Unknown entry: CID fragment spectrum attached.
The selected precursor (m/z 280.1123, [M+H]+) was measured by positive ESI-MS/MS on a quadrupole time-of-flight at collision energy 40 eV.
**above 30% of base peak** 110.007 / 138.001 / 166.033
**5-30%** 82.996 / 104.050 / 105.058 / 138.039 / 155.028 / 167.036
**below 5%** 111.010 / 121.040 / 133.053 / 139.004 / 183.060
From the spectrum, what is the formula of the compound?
C13H17N3O2S
Structure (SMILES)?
CCSc1ccc(C(=O)NC2CCC(=O)NC2)cn1
